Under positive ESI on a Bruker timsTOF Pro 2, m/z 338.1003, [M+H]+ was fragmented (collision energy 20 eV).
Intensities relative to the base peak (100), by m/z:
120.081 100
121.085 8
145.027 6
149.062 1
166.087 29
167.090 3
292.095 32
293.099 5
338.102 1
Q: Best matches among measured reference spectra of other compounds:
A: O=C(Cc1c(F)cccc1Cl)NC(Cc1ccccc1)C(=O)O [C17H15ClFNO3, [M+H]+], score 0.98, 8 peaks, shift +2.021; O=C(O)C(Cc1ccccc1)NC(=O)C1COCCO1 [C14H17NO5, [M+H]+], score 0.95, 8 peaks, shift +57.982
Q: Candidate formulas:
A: C17H14F3NO3 (+1.3 ppm), C8H21Cl2N5O5 (+3.1 ppm), C14H15N3O7 (+6.0 ppm); 82 CHNOPSFCl formulas within 10 ppm
Q: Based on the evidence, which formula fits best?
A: C17H14F3NO3
Q: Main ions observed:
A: 292.095 C16H13F3NO+, 166.087 C9H12NO2+, 120.081 C8H10N+
Q: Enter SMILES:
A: O=C(Cc1cc(F)c(F)cc1F)NC(Cc1ccccc1)C(=O)O
